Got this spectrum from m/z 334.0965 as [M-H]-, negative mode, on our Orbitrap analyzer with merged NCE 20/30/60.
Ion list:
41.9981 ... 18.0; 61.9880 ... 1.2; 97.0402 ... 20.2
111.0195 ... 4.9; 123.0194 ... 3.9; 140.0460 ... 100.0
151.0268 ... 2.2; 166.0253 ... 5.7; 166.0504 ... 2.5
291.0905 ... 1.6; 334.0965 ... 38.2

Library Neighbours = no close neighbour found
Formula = C16H18ClN3O3
Groups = amide, benzene ring, pyrimidine, aryl chloride
Smiles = CCCC(C(=O)NCc1cc(=O)[nH]c(=O)[nH]1)c1ccc(Cl)cc1
